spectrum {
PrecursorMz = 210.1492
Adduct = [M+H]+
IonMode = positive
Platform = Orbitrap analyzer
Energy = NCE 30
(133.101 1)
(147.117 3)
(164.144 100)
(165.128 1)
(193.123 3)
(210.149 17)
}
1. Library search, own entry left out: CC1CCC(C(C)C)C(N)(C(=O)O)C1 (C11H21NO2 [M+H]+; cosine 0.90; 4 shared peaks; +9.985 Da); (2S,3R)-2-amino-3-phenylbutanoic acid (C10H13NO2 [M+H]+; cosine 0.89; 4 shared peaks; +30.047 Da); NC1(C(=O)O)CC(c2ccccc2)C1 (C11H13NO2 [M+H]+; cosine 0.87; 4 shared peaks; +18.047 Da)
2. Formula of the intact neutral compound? C12H19NO2
3. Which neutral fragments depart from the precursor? CH2O2 (formic acid (or H2O + CO)) to 164.144
4. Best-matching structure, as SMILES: NC(C(=O)O)C12CC3CC(CC(C3)C1)C2
